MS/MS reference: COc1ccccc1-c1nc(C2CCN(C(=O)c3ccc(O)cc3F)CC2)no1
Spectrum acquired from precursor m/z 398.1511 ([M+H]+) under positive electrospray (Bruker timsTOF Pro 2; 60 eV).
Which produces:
picco 77.039: 17 <C6H5+>
picco 79.055: 2
picco 83.030: 16 <C5H4F+>
picco 92.027: 4
picco 111.025: 11 <C6H4FO+>
picco 135.045: 63
picco 139.020: 100 <C7H4FO2+>
CCS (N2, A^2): 187.8
